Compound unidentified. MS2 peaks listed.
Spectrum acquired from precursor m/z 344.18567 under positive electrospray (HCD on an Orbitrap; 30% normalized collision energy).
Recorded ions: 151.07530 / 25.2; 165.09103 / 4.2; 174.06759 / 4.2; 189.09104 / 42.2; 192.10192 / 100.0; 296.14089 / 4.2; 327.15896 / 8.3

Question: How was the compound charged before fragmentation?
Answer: [M+H]+
Question: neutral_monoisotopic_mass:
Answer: 343.1784
Question: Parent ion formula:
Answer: C20H26NO4+
Question: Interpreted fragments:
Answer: 327.15896 C20H23O4+, 192.10192 C11H14NO2+, 189.09104 C12H13O2+, 174.06759 C11H10O2+, 151.07530 C9H11O2+
Question: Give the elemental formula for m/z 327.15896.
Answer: C20H23O4+
Question: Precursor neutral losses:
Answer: H3N (ammonia) to 327.15896
Question: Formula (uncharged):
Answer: C20H25NO4
Question: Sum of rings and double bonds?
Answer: 9
Question: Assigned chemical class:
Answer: Organoheterocyclic compounds > Isoquinolines and derivatives > Benzylisoquinolines
Question: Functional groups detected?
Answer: methoxy, secondary amine, benzene ring
Question: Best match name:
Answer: Tetrahydropapaverine
Question: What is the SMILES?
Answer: COc1ccc(CC2NCCc3cc(OC)c(OC)cc32)cc1OC
